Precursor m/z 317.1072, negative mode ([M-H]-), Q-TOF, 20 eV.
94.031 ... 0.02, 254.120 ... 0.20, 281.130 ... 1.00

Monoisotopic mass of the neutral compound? 318.1135. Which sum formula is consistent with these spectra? C17H19ClN2O2. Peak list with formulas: 281.130 C17H17N2O2-; 254.120 C16H16NO2-. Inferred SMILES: Cc1ccccc1C(NC(=O)Cc1c(C)noc1Cl)C1CC1.
